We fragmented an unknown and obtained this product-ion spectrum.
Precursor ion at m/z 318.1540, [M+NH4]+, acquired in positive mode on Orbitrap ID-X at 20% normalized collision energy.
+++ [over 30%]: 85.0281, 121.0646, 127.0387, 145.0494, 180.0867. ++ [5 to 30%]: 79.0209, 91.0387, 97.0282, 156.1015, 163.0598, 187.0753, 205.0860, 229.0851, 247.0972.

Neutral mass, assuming [M+NH4]+: 318.1540 - 18.0338 = 300.1202 Da.
19 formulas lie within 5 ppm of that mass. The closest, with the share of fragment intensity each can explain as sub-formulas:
C15H21FO3S +2.1 ppm, 56%
C14H20O7 -2.4 ppm, 84%
C9H17N8O2P -3.4 ppm, 60%
Under C14H20O7, m/z 145.0494 reads as C6H9O4+; under C9H17N8O2P it has no valid formula.
Chosen: C14H20O7. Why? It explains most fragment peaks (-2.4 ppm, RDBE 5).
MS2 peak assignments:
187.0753 C12H11O2+, loss of C2H13NO5
145.0494 C6H9O4+, loss of C8H15NO3
127.0387 C6H7O3+, loss of C8H17NO4
121.0646 C8H9O+, loss of C6H15NO6
85.0281 C4H5O2+, loss of C10H19NO5
Proposed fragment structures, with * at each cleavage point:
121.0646 *c1ccc(CCO)cc1
Structural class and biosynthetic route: Shikimates and Phenylpropanoids; Phenylethanoids (C6-C2); Phenylethanoids
Biological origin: Rhodiola crenulata
The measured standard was Icariside D2 (C14H20O7), SMILES OCCc1ccc(OC2OC(CO)C(O)C(O)C2O)cc1.
